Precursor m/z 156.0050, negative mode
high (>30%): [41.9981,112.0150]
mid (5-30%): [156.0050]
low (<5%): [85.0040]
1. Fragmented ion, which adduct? [M-H]-
2. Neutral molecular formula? C4H3N3O4
3. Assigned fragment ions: 112.0150 C3H2N3O2-, 41.9981 CNO-
4. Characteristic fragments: 41.9981 = cyanate
5. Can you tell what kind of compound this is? Organoheterocyclic compounds > Triazines > Triazinones
6. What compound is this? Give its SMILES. O=C(O)c1nc(=O)[nH]c(=O)[nH]1
7. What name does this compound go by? Oxonic Acid
8. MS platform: Orbitrap ID-X
9. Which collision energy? NCE 15%
